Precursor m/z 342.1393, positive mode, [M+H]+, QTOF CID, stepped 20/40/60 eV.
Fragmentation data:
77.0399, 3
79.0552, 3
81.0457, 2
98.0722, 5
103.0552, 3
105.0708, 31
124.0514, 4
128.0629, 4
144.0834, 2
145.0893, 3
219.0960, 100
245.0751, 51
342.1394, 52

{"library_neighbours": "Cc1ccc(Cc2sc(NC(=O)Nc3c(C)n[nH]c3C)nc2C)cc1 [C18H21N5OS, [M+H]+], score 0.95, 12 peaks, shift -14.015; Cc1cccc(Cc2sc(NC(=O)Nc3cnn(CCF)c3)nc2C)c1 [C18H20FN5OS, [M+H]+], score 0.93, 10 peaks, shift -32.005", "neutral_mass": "341.1310", "formula": "C17H19N5OS", "groups": "urea; benzene ring; pyrazole; thiazole", "smiles": "Cc1ccc(Cc2sc(NC(=O)Nc3c[nH]nc3C)nc2C)cc1"}
